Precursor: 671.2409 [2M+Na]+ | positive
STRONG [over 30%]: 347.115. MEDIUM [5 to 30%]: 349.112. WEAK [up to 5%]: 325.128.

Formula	C14H20N4O3S
Fragments	347.115 C14H20N4NaO3S+
Rdbe	7
Instrument	Bruker timsTOF Pro 2
Collision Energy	20 eV
Ccs	241.9
